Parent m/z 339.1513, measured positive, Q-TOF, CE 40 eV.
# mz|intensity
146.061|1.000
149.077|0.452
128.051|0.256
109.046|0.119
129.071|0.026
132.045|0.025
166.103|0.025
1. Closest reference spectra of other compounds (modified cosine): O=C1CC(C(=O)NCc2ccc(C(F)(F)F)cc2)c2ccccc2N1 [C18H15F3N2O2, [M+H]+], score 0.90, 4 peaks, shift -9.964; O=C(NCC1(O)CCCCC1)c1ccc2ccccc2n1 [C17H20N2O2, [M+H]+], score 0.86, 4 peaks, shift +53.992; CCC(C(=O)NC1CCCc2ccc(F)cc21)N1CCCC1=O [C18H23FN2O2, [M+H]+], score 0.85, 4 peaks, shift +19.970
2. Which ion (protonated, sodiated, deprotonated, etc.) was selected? [M+H]+
3. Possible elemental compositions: C19H24ClFO2 (-2.6 ppm), C20H19FN2O2 (+2.9 ppm), C10H17F3N8O2 (+4.0 ppm); 52 CHNOPSFCl formulas within 10 ppm
4. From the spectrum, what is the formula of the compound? C20H19FN2O2
5. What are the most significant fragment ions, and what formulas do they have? 149.077 C10H10F+, 146.061 C9H8NO+, 109.046 C7H6F+
6. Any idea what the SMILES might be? O=C1Nc2ccccc2C1CC(=O)N1CCCC1c1ccc(F)cc1
